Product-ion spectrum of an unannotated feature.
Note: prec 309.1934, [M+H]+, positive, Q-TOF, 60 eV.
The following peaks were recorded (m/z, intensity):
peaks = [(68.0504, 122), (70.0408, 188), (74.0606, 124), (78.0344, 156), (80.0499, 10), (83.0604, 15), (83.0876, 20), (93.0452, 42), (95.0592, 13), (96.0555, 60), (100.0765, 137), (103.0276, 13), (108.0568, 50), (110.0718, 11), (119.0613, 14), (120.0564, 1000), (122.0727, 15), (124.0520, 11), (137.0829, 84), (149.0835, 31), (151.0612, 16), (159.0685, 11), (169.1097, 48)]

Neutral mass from [M+H]+: 309.1934 - 1.0073 = 308.1861 Da.
We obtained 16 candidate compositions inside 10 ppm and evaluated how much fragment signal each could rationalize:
C13H29N2O4P -1.2 ppm, 88%
C13H21FN8 -3.9 ppm, 90%
C15H24N4O3 +4.2 ppm, 99%
C10H22F2N8O -7.6 ppm, 88%
C20H24N2O -8.9 ppm, 96%
Discriminating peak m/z 169.1097: C15H24N4O3 explains as C7H13N4O+; C20H24N2O has no candidate.
With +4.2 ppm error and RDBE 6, C15H24N4O3 fits the fragments better than the alternatives.
Proposed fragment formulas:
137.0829 C6H9N4+, loss of C9H16O3
120.0564 C6H6N3+, loss of C9H19NO3
100.0765 C5H10NO+, loss of C10H15N3O2
78.0344 C5H4N+, loss of C10H21N3O3
74.0606 C3H8NO+, loss of C12H17N3O2
70.0408 C2H4N3+, loss of C13H21NO3
68.0504 C4H6N+, loss of C11H19N3O3
Fragmentation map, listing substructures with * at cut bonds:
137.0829 *C1CC(c2ncn[nH]2)N(*)C1
100.0765 *C1CC(OC)CN1*
70.0408 *c1ncn[nH]1
Matched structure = 2-(cyclohexyloxy)-1-[(2S,4R)-4-methoxy-2-(1H-1,2,4-triazol-5-yl)pyrrolidin-1-yl]ethan-1-one, C15H24N4O3, COC1CC(c2ncn[nH]2)N(C(=O)COC2CCCCC2)C1
